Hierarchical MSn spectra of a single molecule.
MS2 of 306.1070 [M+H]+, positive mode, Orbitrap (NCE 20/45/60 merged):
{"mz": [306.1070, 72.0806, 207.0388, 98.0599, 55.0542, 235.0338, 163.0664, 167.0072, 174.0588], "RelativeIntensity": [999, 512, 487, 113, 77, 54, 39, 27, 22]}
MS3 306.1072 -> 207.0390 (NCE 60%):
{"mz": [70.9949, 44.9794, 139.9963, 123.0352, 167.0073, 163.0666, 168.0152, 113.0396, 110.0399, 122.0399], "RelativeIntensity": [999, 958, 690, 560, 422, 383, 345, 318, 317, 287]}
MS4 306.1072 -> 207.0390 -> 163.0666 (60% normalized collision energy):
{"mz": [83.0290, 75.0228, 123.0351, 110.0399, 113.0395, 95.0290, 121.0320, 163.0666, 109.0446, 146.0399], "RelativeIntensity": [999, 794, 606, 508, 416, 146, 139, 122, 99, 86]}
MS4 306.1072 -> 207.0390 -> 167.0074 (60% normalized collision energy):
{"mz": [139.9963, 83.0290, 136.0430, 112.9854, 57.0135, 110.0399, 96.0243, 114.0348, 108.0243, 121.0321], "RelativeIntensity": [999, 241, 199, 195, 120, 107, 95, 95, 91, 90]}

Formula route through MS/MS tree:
C15H17FN3OS+ -(C5H9NO)-> C10H8FN2S+ -(CS)-> C9H8FN2+
C15H17FN3OS+ -(C5H9NO)-> C10H8FN2S+ -(C3H4)-> C7H4FN2S+
Q: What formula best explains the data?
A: C15H16FN3OS
Q: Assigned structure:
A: O=C(Cc1csc(Nc2ccc(F)cc2)n1)N1CCCC1
